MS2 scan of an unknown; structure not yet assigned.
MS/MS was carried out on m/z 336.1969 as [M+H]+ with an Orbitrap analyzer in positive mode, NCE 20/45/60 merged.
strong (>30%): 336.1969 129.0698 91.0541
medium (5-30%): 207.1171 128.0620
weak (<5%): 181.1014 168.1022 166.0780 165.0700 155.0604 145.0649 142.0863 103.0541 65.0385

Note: [M+H]+ assumed; M = 336.1969 - 1.0073 = 335.1896 Da.
Note: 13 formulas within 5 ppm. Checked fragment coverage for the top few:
C19H26FNO3 -0.1 ppm, 93%
C9H24F3N7O3 +1.0 ppm, 51%
C15H25N7S +1.2 ppm, 93%
C13H27FN5O2P +2.9 ppm, 47%
C22H25NO2 +3.3 ppm, 99%
The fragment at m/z 207.1171 argues against C15H25N7S, since only C22H25NO2 gives a fit, namely C16H15+.
Going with C22H25NO2 here - most fragments fit it, +3.3 ppm off, RDBE 11.
Working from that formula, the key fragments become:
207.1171 C16H15+, loss of C6H11NO2
129.0698 C10H9+, loss of C12H17NO2
128.0620 C10H8+, loss of C12H18NO2
91.0541 C7H7+, loss of C15H19NO2
Fragmentation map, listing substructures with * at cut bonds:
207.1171 *CCC=C(c1ccccc1)c1ccccc1
Hence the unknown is O=C(O)C1CCCN(CCC=C(c2ccccc2)c2ccccc2)C1, corresponding to C22H25NO2.
